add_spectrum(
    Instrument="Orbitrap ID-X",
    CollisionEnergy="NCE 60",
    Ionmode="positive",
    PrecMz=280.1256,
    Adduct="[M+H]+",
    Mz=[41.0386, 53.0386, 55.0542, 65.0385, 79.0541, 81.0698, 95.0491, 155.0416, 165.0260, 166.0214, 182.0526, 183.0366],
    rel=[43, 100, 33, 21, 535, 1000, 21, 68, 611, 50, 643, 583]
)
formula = C14H15F2N3O
groups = alcohol; benzene ring; aryl fluoride
smiles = c1(NC2CCC(O)CC2)cnc2cc(F)c(F)cc2n1
name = (1r,4r)-4-[(6,7-difluoroquinoxalin-2-yl)amino]cyclohexan-1-ol
